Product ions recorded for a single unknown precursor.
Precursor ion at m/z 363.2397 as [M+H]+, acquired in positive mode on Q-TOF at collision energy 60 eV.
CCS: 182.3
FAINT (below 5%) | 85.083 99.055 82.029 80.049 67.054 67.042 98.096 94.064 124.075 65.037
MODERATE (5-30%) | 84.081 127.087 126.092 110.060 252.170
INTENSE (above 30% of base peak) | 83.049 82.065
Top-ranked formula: C19H30N4O3. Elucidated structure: CC1(C)CNC1C(=O)N1CCC(Cc2nc(C3CCOCC3)no2)CC1.
